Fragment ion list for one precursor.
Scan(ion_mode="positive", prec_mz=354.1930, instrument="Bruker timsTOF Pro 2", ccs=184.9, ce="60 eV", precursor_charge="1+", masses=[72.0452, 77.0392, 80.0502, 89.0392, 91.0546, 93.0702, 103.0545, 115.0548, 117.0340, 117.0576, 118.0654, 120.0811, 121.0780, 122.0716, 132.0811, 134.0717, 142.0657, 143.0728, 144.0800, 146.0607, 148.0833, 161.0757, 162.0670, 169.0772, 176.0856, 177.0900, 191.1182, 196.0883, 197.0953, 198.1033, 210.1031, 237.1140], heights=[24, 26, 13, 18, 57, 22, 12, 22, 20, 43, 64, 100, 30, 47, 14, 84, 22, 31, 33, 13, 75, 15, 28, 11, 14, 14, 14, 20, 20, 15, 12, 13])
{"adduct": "[M+H]+", "formula": "C19H23N5O2", "smiles": "Cc1ccc(C(=O)N(C)C)cc1NCc1cc(-c2cnn(C)c2C)no1"}
